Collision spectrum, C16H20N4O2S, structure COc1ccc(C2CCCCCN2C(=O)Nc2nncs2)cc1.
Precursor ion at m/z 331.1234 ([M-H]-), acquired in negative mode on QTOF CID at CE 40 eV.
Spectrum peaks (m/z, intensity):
134.025/0.05
146.061/0.05 C9H8NO-
230.105/0.14 C13H14N2O2-
257.118/0.02
272.140/1.00
CCS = 186.3
